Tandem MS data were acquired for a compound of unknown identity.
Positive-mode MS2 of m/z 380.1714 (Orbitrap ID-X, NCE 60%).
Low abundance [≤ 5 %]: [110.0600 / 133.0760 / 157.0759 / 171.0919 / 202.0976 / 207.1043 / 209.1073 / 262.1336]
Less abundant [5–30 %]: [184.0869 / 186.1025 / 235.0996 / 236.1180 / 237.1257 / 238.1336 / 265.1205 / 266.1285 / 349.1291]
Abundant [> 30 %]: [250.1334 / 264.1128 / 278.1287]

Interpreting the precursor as [M+H]+ gives M = 380.1714 - 1.0073, i.e. 379.1641 Da.
37 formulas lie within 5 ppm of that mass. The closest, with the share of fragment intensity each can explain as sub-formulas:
C20H21N5O3 -0.8 ppm, 100%
C12H25N7O5S +0.9 ppm, 88%
C11H23FN9O3P -1.1 ppm, 87%
Fragment-based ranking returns C20H21N5O3; error = -0.8 ppm, RDBE = 13.
The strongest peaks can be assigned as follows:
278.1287 C17H16N3O+, loss of C3H6N2O2
266.1285 C16H16N3O+, loss of C4H6N2O2
264.1128 C16H14N3O+, loss of C4H8N2O2
250.1334 C16H16N3+, loss of C4H6N2O3
238.1336 C15H16N3+, loss of C5H6N2O3
Best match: CNC(=O)NC(=O)Cn1c2c(c(=O)n3nc(-c4cccc(C)c4)cc13)CCC2 [C20H21N5O3]
